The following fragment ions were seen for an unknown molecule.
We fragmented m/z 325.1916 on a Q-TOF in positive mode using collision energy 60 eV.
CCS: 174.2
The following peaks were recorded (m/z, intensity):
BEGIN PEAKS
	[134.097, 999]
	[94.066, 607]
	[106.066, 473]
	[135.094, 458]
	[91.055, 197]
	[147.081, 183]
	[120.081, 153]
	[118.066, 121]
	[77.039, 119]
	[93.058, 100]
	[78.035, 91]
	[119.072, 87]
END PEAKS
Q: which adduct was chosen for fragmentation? [M+H]+. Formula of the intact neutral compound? C20H24N2O2. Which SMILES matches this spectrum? COc1ccc2c(c1)C(C(=O)NC(C)(C)c1ccc(C)nc1)CC2.
